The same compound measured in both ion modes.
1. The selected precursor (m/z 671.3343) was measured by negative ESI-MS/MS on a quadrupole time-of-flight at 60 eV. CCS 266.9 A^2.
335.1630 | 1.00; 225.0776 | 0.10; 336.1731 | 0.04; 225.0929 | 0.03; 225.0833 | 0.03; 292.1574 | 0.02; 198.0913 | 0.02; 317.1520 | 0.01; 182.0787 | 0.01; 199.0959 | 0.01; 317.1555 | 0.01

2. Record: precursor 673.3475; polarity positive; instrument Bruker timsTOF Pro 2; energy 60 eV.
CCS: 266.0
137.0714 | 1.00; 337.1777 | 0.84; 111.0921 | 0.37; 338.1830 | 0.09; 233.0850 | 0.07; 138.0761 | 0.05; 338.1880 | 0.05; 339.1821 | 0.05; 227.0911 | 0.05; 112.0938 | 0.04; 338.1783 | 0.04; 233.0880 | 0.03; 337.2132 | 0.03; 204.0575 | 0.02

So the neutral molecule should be 336.1708 from 671.3343 as [2M-H]-, 336.1701 from 673.3475 as [2M+H]+.
1. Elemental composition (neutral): C18H20N6O
2. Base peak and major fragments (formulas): from the [2M+H]+ precursor, 337.1777 C18H21N6O+, 227.0911 C12H11N4O+, 137.0714 C7H9N2O+, 111.0921 C6H11N2+
3. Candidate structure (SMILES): Cc1nn(C)c(C)c1C(=O)Nc1cccc(-c2nc(C3CC3)n[nH]2)c1
